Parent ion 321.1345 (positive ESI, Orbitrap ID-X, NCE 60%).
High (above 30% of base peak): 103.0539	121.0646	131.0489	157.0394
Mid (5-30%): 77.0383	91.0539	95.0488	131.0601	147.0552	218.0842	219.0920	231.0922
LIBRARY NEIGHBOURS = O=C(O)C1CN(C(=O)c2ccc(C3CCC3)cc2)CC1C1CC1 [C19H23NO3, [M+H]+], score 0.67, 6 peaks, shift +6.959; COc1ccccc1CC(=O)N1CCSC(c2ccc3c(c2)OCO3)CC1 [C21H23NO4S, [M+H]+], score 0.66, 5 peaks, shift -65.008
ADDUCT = [M+H]+
FORMULA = C18H16N4O2
PRECURSOR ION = C18H17N4O2+
FRAGMENTS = 157.0394 C9H5N2O+; 131.0601 C8H7N2+; 131.0489 C9H7O+; 121.0646 C8H9O+; 103.0539 C8H7+
DIAGNOSTIC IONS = 91.0539 = benzyl/tropylium; 77.0383 = phenyl
RDBE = 13
GROUPS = amide, benzene ring
SMILES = NC(=O)c1cccc(CCNC(=O)c2ccc3nccnc3c2)c1
